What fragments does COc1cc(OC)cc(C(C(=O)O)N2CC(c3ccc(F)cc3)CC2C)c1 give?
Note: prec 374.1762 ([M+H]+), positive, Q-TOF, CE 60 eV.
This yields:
abundant: m/z 109.045 [C7H6F+] 124.052 [C7H8O2+] 139.076 [C8H11O2+] 163.039 [C9H7O3+]
less abundant: m/z 77.039 [C6H5+] 107.050 108.057 [C7H8O+] 135.045
